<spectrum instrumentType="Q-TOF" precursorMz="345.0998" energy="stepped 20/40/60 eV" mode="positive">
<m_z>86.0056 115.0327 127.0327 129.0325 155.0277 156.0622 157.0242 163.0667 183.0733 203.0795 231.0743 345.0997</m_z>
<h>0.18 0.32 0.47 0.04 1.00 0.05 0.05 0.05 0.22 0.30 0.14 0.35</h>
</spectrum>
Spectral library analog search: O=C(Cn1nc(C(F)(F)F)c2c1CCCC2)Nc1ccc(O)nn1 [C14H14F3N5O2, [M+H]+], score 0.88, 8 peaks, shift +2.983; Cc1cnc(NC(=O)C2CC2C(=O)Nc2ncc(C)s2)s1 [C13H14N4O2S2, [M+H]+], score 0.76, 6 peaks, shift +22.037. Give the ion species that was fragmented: [M+H]+. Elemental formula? C14H15F3N4OS. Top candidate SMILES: CN(C(=O)Cn1nc(C(F)(F)F)c2c1CCCC2)c1nccs1. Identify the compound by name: N-methyl-N-(1,3-thiazol-2-yl)-2-[3-(trifluoromethyl)-4,5,6,7-tetrahydro-1H-indazol-1-yl]acetamide.
